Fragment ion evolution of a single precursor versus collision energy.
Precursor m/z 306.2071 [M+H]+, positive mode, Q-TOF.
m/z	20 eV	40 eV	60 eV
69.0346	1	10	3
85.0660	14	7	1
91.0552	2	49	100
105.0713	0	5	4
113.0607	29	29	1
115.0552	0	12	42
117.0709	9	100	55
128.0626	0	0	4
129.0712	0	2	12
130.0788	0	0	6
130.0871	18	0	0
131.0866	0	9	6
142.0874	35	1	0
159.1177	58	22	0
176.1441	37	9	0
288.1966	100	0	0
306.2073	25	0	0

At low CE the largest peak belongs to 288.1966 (C18H26NO2+); by high CE, 91.0552 (C7H7+) is largest.
What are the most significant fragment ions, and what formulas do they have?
288.1966 C18H26NO2+; 176.1441 C12H18N+; 159.1177 C12H15+; 142.0874 C7H12NO2+; 130.0871 C6H12NO2+; 129.0712 C10H9+; 117.0709 C9H9+; 115.0552 C9H7+
From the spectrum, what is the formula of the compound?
C18H27NO3
Translate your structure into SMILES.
C(C)(CNC(=O)C1CCOC1C)(Cc1ccccc1)C(C)O
Molecule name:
N-(2-benzyl-3-hydroxy-2-methylbutyl)-2-methyloxolane-3-carboxamide
